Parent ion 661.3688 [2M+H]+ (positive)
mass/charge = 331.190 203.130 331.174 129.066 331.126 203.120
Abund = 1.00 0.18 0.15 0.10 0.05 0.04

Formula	C16H22N6O2
Fragments	203.130 C11H15N4+
Smiles	CNC(=O)NCCc1nc(-c2ccc(N3CCCCC3)nc2)no1
Name	3-methyl-1-(2-{3-[6-(piperidin-1-yl)pyridin-3-yl]-1,2,4-oxadiazol-5-yl}ethyl)urea
Instrument	Bruker timsTOF Pro 2
Collision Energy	40 eV
Ccs	246.9
